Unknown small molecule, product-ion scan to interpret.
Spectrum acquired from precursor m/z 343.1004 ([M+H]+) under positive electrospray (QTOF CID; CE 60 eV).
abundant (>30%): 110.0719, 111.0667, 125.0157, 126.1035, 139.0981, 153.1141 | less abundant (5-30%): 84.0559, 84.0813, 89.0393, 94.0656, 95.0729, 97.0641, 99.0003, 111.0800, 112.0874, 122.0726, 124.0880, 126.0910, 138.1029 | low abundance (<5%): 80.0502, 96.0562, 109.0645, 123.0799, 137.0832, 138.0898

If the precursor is [M+H]+, then M = 343.1004 - 1.0073 = 342.0931 Da.
Of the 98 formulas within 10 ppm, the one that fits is C14H19ClN4O2S (+4.1 ppm, RDBE 7).
Main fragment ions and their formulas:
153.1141 C7H13N4+, loss of C7H7ClO2S
139.0981 C6H11N4+, loss of C8H9ClO2S
126.1035 C6H12N3+, loss of C8H8ClNO2S
111.0667 C4H7N4+, loss of C10H13ClO2S
110.0719 C5H8N3+, loss of C9H12ClNO2S
Putative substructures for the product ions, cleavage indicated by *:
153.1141 *NCc1nnc(C(C)C)n1C
126.1035 *c1nnc(C(C)C)n1C
111.0667 *NCc1nnc(*)n1C
The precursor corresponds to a C14H19ClN4O2S species with structure Cc1ccc(Cl)c(S(=O)(=O)NCc2nnc(C(C)C)n2C)c1.
